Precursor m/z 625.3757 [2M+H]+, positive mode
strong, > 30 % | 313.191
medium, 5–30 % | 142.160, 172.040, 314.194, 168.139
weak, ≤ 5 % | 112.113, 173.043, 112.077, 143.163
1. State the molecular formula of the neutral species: C19H24N2O2
2. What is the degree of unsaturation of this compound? 9
3. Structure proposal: CCC1(CC)CCN(C(=O)c2c[nH]c(=O)c3ccccc23)CC1
4. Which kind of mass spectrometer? Bruker timsTOF Pro 2
5. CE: 60 eV
6. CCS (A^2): 255.3
